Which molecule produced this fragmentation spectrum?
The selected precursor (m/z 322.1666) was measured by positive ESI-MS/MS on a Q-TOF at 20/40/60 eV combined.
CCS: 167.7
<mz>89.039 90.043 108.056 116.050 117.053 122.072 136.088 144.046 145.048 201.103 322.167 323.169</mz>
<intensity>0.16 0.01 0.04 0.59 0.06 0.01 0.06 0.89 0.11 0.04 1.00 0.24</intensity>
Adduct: [M+H]+
Formula: C18H19N5O
Smiles: C(=O)(c1cccc(CC#N)c1)N1CCCN(c2cccnn2)CC1
